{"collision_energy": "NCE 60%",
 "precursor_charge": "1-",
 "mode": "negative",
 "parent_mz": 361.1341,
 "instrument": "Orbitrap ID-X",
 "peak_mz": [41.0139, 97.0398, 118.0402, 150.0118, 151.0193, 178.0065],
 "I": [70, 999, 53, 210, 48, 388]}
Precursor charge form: [M-H]-
Neutral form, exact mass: 362.1413
What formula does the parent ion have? C17H21N4O3S-
Fragment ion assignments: 41.0139 CHN2-
Assign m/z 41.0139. CHN2-
Identify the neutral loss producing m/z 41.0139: C16H20N2O3S
Give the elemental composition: C17H22N4O3S
Equivalents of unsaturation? 9
Substructures: amide; piperidine; thiophene
Propose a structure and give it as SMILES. n1nc(-c2cc(NC(=O)C3CCN(C(C)=O)CC3)c(C)s2)oc1CC
Title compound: 1-ACETYL-N-[5-(5-ETHYL-1,3,4-OXADIAZOL-2-YL)-2-METHYLTHIOPHEN-3-YL]PIPERIDINE-4-CARBOXAMIDE
